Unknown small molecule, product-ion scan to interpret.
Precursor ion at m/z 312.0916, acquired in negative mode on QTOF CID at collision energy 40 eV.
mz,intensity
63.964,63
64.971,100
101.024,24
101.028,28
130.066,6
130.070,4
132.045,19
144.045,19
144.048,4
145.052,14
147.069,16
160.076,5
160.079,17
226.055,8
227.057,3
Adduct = [M-H]-
Formula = C14H19NO5S
Smiles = COc1ccc2c(c1)CN(S(=O)(=O)CCCC(=O)O)CC2
